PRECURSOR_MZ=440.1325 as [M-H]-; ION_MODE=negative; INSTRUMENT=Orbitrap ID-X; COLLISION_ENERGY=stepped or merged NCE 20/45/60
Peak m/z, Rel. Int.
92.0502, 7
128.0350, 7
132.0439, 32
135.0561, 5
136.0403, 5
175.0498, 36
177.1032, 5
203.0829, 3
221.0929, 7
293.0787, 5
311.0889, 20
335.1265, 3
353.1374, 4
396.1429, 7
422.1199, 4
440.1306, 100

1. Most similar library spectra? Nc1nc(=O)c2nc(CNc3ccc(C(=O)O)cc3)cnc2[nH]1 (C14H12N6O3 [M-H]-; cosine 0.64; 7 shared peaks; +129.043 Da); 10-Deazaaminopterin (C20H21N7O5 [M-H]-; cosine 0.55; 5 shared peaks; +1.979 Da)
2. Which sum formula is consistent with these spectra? C19H19N7O6
3. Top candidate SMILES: C(CCC(=O)O)(NC(=O)c1ccc(NCc2cnc3[nH]c(N)nc(=O)c3n2)cc1)C(=O)O
4. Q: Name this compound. 2-((4-((2-Amino-4-Oxo-1H-Pteridin-6-Yl)Methylamino)Benzoyl)Amino)Pentanedioic Acid
5. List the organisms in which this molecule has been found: Arabidopsis thaliana, Angelica sinensis, Phaseolus vulgaris, Homo sapiens and others
